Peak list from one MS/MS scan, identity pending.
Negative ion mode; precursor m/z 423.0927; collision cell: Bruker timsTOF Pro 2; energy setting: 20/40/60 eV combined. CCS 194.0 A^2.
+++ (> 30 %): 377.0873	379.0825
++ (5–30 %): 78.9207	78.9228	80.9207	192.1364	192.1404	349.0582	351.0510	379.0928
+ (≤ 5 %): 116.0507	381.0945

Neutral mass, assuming [M+HCOO]-: 423.0927 - 44.9982 = 378.0945 Da.
The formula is C18H23BrN2O2 (+0.5 ppm, RDBE 8).
Interpreting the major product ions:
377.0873 C18H22BrN2O2-, loss of formic acid from the adduct (CH2O2)
349.0582 C16H18BrN2O2-, loss of C3H6O2 (methyl acetate or propionic acid)
192.1404 C12H18NO-, loss of C7H6BrNO3
78.9207 Br-, loss of C19H24N2O4; bromide
Give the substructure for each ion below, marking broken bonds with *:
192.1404 *CCC(*)C(=O)NC12CCC(CC1)CC2
Formula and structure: C18H23BrN2O2; O=C(NC12CCC(CC1)CC2)C1CCOC1c1cncc(Br)c1
